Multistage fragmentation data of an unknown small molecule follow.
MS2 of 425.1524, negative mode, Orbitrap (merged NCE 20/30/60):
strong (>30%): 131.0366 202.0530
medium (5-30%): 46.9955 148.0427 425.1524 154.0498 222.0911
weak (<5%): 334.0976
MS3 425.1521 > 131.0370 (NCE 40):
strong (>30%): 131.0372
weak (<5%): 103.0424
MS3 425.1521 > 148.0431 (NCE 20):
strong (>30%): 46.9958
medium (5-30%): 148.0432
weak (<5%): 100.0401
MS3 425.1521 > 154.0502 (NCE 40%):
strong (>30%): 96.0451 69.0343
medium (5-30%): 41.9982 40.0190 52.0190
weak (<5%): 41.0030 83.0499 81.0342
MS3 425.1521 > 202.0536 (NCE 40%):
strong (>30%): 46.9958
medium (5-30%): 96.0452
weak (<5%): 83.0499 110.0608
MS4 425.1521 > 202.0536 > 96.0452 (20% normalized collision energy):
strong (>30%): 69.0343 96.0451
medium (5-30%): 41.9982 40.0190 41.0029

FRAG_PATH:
C23H25N2O4S- -(C15H20NO3S)-> C8H5NO-
C23H25N2O4S- -(C18H15NO2)-> C5H10NO2S-
C23H25N2O4S- -(C16H17NOS)-> C7H8NO3-
C23H25N2O4S- -(C15H13NO)-> C8H12NO3S- -(C3H6O2S)-> C5H6NO-
- Which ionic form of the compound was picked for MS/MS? [M-H]-
- Formula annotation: C23H26N2O4S
- Tentative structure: CSCCC(NC(=O)CCn1ccc2ccc(OCc3ccccc3)cc21)C(=O)O
